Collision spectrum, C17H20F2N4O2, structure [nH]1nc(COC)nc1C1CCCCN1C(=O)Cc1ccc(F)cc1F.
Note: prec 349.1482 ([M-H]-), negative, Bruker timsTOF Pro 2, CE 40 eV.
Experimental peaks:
msms <- data.frame(moz = c(195.1256, 163.0988, 165.1148),
  y = c(100, 6, 2),
  ann = c("C9H15N4O-", "C8H11N4-", "C8H13N4-"))
CCS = 181.9
